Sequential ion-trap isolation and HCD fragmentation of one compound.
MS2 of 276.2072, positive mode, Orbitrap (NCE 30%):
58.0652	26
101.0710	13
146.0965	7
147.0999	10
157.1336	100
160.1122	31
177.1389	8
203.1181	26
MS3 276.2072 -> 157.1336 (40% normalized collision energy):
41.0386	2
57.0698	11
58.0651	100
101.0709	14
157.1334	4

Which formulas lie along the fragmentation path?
C16H26N3O+ -(C8H9N)-> C8H17N2O+
1. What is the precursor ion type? [M+H]+
2. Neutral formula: C16H25N3O
3. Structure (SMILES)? CCC(C)NC(=O)NCC(C)N1CCc2ccccc21
